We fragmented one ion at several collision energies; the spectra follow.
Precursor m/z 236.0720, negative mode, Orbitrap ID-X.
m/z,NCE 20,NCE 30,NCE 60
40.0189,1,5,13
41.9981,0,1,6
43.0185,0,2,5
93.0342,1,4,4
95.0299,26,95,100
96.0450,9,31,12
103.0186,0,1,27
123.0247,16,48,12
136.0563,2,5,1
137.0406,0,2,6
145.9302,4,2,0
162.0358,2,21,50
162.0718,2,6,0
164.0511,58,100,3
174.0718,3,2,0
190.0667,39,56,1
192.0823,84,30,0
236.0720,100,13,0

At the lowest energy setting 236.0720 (C12H11FNO3-) is the base peak; at the highest, 95.0299 (C6H4F-) is.
Identify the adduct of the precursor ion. [M-H]-. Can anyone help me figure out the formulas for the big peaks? 192.0823 C11H11FNO-; 190.0667 C11H9FNO-; 162.0358 C9H5FNO-; 123.0247 C7H4FO-; 103.0186 C7H3O-; 96.0450 C5H6NO-; 95.0299 C6H4F-; 40.0189 C2H2N-. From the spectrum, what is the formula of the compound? C12H12FNO3. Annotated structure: O=C(O)C1CCCN1C(=O)c1ccc(F)cc1.
